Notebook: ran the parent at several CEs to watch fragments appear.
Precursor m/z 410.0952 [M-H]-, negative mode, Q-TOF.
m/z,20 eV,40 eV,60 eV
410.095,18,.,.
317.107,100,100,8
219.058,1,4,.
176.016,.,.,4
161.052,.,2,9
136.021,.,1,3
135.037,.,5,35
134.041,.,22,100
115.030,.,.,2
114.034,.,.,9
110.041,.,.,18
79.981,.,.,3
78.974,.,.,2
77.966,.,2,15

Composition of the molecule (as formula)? C16H18FN5O5S
Structure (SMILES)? COc1cc(=O)c(C(=O)N2CCN(S(N)(=O)=O)CC2)nn1-c1ccc(F)cc1
